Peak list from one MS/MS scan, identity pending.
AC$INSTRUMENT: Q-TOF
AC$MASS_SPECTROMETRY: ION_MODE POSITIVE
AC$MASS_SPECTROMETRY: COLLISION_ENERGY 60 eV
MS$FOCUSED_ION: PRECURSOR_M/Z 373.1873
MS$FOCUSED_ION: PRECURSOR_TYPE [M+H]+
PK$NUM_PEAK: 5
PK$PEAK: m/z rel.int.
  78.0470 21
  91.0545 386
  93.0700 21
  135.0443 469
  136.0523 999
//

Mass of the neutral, [M+H]+ basis: 373.1873 - 1.0073 = 372.1800 Da
Mass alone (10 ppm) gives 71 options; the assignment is C19H24N4O4, error +0.7 ppm, RDBE 10.
Observed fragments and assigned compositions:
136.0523 C6H6N3O+, loss of C13H19NO3
135.0443 C8H7O2+, loss of C11H18N4O2
91.0545 C7H7+, loss of C12H18N4O4; benzyl/tropylium
So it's CCN1CC(C(=O)Nc2ccnn2Cc2cccc(OC)c2OC)CC1=O, which fits C19H24N4O4.
